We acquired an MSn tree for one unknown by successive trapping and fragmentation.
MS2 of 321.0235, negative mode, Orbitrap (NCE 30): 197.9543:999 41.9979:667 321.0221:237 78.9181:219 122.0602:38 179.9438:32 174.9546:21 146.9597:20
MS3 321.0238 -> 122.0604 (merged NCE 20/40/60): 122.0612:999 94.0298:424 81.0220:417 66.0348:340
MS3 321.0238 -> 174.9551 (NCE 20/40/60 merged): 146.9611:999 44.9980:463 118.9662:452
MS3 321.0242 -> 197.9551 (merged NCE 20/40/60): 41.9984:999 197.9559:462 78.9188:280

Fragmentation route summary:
C14H14BrN2O2- -(C7H6BrNO)-> C7H8NO-
C14H14BrN2O2- -(C7H9NO)-> C7H5BrNO-
Adduct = [M-H]-
Formula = C14H15BrN2O2
Smiles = O=C(NC1CC(=O)N(C2CC2)C1)c1ccc(Br)cc1
Name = 4-bromo-N-(1-cyclopropyl-5-oxopyrrolidin-3-yl)benzamide
